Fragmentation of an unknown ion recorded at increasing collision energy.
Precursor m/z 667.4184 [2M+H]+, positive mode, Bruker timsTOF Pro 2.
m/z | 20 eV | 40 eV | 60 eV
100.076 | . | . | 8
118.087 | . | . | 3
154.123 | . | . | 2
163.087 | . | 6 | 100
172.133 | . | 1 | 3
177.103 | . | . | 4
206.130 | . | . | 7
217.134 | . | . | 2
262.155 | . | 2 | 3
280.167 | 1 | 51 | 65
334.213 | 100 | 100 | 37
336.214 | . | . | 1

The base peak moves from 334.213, C18H28N3O3+, at the lowest energy to 163.087, C9H11N2O+, at the highest.
Q: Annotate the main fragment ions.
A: 334.213 C18H28N3O3+; 280.167 C14H22N3O3+; 163.087 C9H11N2O+
Q: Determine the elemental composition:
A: C18H27N3O3
Q: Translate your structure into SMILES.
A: O=C(c1n[nH]c2c1CCCCC2)N1CCOC(COCC2CC2)C1
